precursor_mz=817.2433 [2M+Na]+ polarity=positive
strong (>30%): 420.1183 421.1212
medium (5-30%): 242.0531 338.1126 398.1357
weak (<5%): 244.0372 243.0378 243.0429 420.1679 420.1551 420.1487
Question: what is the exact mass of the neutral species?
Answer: 397.1274
Question: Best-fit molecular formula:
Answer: C20H19N3O6
Question: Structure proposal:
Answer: COc1cccc(C(CC(=O)O)NC(=O)Cn2c(=O)[nH]c3ccccc3c2=O)c1
Question: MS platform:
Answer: Bruker timsTOF Pro 2
Question: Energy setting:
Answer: 60 eV
Question: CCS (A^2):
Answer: 278.5
